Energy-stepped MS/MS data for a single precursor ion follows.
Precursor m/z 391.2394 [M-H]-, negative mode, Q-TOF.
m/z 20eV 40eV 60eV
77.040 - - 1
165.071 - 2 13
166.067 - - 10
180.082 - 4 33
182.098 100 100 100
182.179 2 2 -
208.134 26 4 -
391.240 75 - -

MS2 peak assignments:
208.134 C12H18NO2-; 182.098 C13H12N-; 180.082 C13H10N-; 166.067 C12H8N-; 165.071 C13H9-
What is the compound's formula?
C25H32N2O2
Best-matching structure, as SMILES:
CC(C)(C)NC(=O)CC1(C(=O)Nc2ccccc2Cc2ccccc2)CCCC1
